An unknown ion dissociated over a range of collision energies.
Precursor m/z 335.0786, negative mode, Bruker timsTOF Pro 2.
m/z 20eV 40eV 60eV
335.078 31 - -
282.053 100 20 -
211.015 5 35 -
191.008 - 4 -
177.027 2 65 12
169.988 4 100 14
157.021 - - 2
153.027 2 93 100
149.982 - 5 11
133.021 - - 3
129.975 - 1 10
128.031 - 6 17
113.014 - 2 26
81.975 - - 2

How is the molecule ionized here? [M-H]-. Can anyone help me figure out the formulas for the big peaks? 282.053 C12H10F2N3OS-; 211.015 C9H5F2N2S-; 128.031 C6H4F2N-. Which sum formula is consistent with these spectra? C15H14F2N4OS. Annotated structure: CCN(CCC#N)C(=O)c1csc(Nc2cc(F)cc(F)c2)n1.
